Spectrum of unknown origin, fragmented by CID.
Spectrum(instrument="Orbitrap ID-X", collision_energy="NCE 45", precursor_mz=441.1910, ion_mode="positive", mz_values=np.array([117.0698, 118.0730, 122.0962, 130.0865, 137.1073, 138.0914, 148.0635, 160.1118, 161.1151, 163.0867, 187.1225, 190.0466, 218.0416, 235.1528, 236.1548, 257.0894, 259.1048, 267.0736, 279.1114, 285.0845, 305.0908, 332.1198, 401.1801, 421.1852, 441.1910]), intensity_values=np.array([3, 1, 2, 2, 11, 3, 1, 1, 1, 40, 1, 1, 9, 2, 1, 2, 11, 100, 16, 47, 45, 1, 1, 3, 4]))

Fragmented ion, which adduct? [M+H]+
Chemical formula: C24H23F3N4O
What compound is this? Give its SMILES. CC(C)c1ccc(NC(=O)c2c(-c3cc(F)ccc3F)ccnc2N2CCC(F)C2)cn1
Identify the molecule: Nav1.1 activator 1
